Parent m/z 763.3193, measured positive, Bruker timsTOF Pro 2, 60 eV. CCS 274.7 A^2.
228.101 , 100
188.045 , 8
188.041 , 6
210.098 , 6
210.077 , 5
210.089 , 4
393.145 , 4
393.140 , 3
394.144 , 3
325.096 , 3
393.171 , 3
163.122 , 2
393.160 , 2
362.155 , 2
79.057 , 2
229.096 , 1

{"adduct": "[2M+Na]+", "formula": "C19H22N4O4", "fragments": "210.089 C12H13NNaO+; 188.045 C9H6N3O2+", "smiles": "COCc1cc(NC(=O)N2CCC(c3ccccc3C(=O)O)CC2)ncn1"}
